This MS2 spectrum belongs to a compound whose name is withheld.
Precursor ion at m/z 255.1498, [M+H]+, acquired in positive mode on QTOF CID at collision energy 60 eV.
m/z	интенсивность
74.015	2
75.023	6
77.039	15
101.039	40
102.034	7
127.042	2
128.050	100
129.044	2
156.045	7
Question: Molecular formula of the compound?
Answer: C16H18N2O
Question: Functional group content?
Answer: amide, benzene ring, pyridine, piperidine
Question: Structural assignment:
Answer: CC1CCN(C(=O)c2cccc3cccnc23)CC1
